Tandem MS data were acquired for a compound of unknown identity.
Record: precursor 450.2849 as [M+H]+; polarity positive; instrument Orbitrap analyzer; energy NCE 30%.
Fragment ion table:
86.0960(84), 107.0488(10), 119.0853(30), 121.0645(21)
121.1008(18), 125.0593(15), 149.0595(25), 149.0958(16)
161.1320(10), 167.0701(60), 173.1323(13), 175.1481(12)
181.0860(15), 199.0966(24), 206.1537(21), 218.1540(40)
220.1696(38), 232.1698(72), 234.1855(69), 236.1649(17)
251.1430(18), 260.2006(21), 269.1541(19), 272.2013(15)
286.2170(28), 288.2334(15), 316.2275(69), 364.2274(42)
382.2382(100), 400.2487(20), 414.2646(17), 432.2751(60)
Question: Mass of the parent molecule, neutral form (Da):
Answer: 449.2777
Question: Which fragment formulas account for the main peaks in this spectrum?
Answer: 382.2382 C24H32NO3+, 232.1698 C15H22NO+, 86.0960 C5H12N+
Question: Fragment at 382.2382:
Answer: C24H32NO3+
Question: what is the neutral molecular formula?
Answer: C25H39NO6
Question: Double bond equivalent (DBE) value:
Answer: 7
Question: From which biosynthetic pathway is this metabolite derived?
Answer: Alkaloids; Pseudoalkaloids
Question: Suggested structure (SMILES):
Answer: COC(=O)C=CC(O)C(O)CCC(C)=CC1C=C(C)C(C)C2C(CC(C)C)NC(=O)C12O
Question: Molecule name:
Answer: Amiaspochalasin I
